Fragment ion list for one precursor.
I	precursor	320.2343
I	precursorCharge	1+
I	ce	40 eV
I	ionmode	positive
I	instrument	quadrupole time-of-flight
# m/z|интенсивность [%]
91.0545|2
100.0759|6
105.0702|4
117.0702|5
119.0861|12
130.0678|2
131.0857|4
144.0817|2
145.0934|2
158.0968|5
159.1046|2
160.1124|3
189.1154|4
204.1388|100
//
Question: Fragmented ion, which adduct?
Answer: [M+H]+
Question: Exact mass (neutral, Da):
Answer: 319.2260
Question: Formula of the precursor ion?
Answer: C18H30N3O2+
Question: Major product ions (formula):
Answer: 204.1388 C13H18NO+, 158.0968 C11H12N+, 119.0861 C9H11+, 117.0702 C9H9+, 100.0759 C5H10NO+
Question: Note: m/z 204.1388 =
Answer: C13H18NO+
Question: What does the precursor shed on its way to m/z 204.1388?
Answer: C5H12N2O
Question: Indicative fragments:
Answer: 100.0759 = methylene-morpholinium; 91.0545 = benzyl/tropylium
Question: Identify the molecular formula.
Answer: C18H29N3O2
Question: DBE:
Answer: 6
Question: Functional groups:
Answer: amide, secondary amine, tertiary amine, benzene ring, morpholine
Question: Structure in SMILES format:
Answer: N(C(=O)CNC(CN1CCOCC1)c1ccccc1C)C(C)C
